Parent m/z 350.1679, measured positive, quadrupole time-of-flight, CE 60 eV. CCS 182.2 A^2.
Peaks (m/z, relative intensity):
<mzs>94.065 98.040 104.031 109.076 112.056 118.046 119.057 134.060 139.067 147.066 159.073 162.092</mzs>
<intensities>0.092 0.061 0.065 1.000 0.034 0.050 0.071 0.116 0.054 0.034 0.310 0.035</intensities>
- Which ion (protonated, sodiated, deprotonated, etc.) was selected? [M+H]+
- Exact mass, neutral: 349.1602
- What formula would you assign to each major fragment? 162.092 C10H12NO+; 159.073 C7H9F2N2+; 139.067 C7H8FN2+; 134.060 C8H8NO+; 112.056 C6H7FN+; 109.076 C6H9N2+; 94.065 C6H8N+
- To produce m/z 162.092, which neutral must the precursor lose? C8H10F2N2O
- Which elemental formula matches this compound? C18H21F2N3O2
- Output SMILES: n1(C(F)F)nc(C)c(CC(=O)N2CC(C)Oc3cc(C)ccc32)c1C
